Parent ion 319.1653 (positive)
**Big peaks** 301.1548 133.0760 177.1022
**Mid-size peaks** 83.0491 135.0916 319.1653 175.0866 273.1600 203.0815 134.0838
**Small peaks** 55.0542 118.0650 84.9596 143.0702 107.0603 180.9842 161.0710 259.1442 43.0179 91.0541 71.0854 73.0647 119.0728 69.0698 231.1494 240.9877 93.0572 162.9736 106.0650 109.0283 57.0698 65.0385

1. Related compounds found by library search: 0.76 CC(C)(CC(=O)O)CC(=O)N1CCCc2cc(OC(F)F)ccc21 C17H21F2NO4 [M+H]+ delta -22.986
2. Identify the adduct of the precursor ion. [M+H]+
3. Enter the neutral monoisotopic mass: 318.1580
4. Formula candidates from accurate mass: C17H22N2O4 (+0.2 ppm), C14H26ClF3O2 (+2.1 ppm), C14H23FN2O5 (-3.4 ppm), C20H21F3 (-4.8 ppm); 18 CHNOPSFCl formulas within 5 ppm
5. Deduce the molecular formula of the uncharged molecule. C17H22N2O4
6. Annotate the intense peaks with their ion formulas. 301.1548 C17H21N2O3+, 177.1022 C10H13N2O+, 133.0760 C8H9N2+
7. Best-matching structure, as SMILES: CC(=O)N1CCc2cc(NC(=O)CC(C)(C)CC(=O)O)ccc21
8. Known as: 5-[(1-acetyl-2,3-dihydro-1H-indol-5-yl)amino]-3,3-dimethyl-5-oxopentanoic acid
9. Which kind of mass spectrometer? Orbitrap ID-X, MSn scans merged into one pseudo-MS2
10. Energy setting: stepped or merged NCE 15/20/40/60
